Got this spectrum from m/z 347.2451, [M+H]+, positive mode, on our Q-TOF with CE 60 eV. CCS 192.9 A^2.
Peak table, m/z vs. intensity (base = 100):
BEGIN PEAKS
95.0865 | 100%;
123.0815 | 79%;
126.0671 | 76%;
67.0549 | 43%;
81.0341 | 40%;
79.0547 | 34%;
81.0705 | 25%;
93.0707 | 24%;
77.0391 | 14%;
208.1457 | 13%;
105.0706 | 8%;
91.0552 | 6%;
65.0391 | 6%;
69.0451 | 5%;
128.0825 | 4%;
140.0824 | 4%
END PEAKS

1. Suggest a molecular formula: C19H30N4O2
2. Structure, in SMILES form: Cn1nc(CC2CCCCC2NC(=O)C=C2CCCCC2)n(C)c1=O
